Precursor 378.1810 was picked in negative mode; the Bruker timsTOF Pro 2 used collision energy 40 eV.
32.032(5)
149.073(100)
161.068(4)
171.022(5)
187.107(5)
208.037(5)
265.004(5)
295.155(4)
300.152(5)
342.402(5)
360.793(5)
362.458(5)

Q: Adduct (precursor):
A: [M-H]-
Q: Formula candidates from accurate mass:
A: C10H25F4N9S (-1.8 ppm), C22H25N3O3 (-3.5 ppm), C15H30F4NO3P (-4.4 ppm), C10H28ClF2N9S (+10.0 ppm); 59 CHNOPSFCl formulas within 10 ppm
Q: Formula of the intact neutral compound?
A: C22H25N3O3
Q: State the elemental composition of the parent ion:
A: C22H24N3O3-
Q: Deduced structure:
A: Cc1ccc(C(N)=O)cc1NC(=O)C1CCCN(C(=O)Cc2ccccc2)C1
